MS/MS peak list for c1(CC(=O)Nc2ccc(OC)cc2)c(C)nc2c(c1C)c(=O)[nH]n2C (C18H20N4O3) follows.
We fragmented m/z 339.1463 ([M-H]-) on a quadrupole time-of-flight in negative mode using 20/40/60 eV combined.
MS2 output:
107.039 6.0%, 116.052 2.9%, 119.050 4.7%, 134.092 2.6%, 146.062 4.2%, 175.075 100.0%, 183.012 8.5%, 190.099 89.8%, 216.078 22.4%, 339.146 70.8%
